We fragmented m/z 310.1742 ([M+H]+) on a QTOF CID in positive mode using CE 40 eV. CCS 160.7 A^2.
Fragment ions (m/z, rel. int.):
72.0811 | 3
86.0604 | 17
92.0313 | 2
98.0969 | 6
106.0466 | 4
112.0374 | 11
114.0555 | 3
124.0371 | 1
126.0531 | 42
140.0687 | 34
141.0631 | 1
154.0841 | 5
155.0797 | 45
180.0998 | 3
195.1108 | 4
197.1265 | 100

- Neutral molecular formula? C13H22F3N3O2
- Can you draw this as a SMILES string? O=C(C)NC(C)C(=O)N1CCN(CC(F)(F)F)CC(C)C1
